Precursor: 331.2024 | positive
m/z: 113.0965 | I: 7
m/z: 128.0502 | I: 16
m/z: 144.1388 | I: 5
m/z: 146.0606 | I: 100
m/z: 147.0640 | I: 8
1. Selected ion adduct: [M+H]+
2. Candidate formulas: C11H28ClFN6O2 (+1.5 ppm), C19H26N2O3 (+2.4 ppm), C14H27ClN6O (+5.0 ppm), C12H23FN8O2 (+7.0 ppm); 26 CHNOPSFCl formulas within 10 ppm
3. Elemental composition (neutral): C19H26N2O3
4. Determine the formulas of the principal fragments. 146.0606 C9H8NO+; 144.1388 C8H18NO+; 128.0502 C9H6N+; 113.0965 C7H13O+
5. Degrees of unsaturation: 8
6. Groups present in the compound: amide, lactam, benzene ring
7. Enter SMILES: CN(CCC1CCOCC1)C(=O)CC1CC(=O)Nc2ccccc21
8. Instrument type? Bruker timsTOF Pro 2
9. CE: 40 eV
10. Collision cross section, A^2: 173.0
